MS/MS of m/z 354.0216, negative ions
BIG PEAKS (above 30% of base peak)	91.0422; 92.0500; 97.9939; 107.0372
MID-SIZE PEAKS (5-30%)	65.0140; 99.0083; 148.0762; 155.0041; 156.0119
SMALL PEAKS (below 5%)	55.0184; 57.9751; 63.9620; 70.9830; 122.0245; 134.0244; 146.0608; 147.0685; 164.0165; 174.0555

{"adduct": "[M-H]-", "candidate_formulas": "C11H15FNO7PS (-0.6 ppm), C13H13N3O5S2 (-2.2 ppm), C14H14NO6PS (+2.6 ppm), C19H8F3NOS (+2.8 ppm); 63 CHNOPSFCl formulas within 5 ppm", "formula": "C13H13N3O5S2", "groups": "carboxylic acid; amide; sulfonamide; benzene ring; thiazole", "name": "succinylsulfathiazole", "smiles": "N(c1nccs1)S(=O)(=O)c1ccc(NC(=O)CCC(=O)O)cc1", "instrument": "Orbitrap ID-X", "collision_energy": "NCE 60"}
